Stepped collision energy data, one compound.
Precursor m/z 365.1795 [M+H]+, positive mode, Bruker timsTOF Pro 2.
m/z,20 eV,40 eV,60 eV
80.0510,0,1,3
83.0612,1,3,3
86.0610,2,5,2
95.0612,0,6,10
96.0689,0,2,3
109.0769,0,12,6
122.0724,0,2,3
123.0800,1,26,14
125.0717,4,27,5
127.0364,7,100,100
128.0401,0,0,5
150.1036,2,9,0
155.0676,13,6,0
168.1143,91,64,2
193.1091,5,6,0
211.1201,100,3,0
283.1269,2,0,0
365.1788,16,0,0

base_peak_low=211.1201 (C9H15N4O2+); base_peak_high=127.0364 (C7H5F2+)
1. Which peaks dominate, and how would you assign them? 211.1201 C9H15N4O2+, 155.0676 C9H9F2+, 127.0364 C7H5F2+
2. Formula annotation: C18H22F2N4O2
3. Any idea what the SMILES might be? CCC(NC(=O)N1CCOC(c2cnn(C)c2)C1)c1ccc(F)cc1F
